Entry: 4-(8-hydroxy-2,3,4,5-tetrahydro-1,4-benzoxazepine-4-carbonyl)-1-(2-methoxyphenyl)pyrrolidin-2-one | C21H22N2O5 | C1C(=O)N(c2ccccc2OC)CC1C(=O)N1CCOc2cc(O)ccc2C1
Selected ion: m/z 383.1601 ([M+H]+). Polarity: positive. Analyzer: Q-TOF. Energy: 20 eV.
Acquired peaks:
121.053 | 4 <C7H7NO+>
126.055 | 5 <C6H8NO2+>
136.076 | 100 <C8H10NO+>
190.087 | 5 <C11H12NO2+>
248.092 | 56 <C13H14NO4+>
259.108 | 2 <C14H15N2O3+>
261.124 | 30 <C14H17N2O3+>
383.161 | 88 <C21H23N2O5+>
